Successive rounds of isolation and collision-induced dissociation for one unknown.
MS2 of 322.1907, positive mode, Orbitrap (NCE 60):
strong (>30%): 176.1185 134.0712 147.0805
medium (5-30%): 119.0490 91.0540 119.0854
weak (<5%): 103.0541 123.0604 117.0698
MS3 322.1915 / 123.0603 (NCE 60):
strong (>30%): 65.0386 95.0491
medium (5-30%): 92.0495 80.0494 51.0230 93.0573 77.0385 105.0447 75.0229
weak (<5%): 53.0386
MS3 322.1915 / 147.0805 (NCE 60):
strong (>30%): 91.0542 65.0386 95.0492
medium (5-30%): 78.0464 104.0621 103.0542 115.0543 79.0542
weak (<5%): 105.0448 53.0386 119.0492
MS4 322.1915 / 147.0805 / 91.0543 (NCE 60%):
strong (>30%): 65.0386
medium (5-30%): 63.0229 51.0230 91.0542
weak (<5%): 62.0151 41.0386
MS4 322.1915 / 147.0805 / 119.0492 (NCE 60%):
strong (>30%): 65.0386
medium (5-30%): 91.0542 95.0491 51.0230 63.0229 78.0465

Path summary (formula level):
C20H24N3O+, minus C10H13N3 gives C10H11O+, minus C3H4O gives C7H7+
C20H24N3O+, minus C10H13N3 gives C10H11O+, minus C2H4 gives C8H7O+
{"adduct": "[M+H]+", "formula": "C20H23N3O", "smiles": "C=CCc1cccc(CNc2nc3ccccc3n2CCC)c1O"}
